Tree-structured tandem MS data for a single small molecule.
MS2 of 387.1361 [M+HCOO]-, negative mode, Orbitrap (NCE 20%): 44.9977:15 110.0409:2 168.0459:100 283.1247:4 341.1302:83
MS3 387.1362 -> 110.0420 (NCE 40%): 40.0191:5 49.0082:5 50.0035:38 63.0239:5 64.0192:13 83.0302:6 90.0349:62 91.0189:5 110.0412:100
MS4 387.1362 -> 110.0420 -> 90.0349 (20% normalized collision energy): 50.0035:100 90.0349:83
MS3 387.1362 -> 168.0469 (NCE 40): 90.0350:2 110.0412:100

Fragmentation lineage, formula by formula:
C20H20FN2O5- -(C12H13NO3)-> C8H7FNO2-
1. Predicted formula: C19H19FN2O3
2. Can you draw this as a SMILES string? O=C(COc1ccc(F)cc1)NC1CCC(=O)NC1c1ccccc1
